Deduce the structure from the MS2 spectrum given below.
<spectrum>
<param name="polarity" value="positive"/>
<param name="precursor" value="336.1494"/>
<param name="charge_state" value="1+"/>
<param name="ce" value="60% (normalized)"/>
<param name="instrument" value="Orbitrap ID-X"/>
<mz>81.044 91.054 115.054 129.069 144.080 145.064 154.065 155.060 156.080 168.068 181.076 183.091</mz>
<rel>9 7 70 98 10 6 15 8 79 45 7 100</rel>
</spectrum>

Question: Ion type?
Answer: [M+H]+
Question: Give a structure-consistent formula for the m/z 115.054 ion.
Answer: C9H7+
Question: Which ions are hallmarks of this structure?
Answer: 91.054 = benzyl/tropylium
Question: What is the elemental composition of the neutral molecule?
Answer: C20H18FN3O
Question: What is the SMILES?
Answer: c12nc[nH]c1CCN(C(=O)Cc1ccccc1F)C2c1ccccc1
Question: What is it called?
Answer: 2-(2-FLUOROPHENYL)-1-{4-PHENYL-1H,4H,5H,6H,7H-IMIDAZO[4,5-C]PYRIDIN-5-YL}ETHAN-1-ONE
